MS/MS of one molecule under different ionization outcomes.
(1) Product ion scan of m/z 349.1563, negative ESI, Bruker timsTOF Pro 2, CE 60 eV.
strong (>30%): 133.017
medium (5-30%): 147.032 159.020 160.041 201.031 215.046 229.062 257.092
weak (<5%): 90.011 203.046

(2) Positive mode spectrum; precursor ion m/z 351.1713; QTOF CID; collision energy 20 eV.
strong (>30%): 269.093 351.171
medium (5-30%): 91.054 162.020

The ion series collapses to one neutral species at 350.1636 from 349.1563 as [M-H]-, 350.1640 from 351.1713 as [M+H]+.
1. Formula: C21H22N2O3
2. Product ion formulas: from the [M-H]- precursor, 257.092 C14H13N2O3-, 229.062 C12H9N2O3-, 215.046 C11H7N2O3-, 201.031 C10H5N2O3-, 133.017 C7H3NO2-
3. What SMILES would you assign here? O=C(c1ccc2oc(=O)[nH]c2c1)N(Cc1ccccc1)C1CCCCC1
